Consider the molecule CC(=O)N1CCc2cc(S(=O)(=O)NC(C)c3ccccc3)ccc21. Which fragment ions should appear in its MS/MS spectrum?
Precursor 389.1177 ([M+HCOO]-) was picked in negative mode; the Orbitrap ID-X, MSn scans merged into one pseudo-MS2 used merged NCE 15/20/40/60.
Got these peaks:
343.112;100[C18H19N2O3S-] 224.039;36[C10H10NO3S-] 160.077;13[C10H10NO-] 63.962;6[O2S-] 44.998;6 118.066;2[C8H8N-]
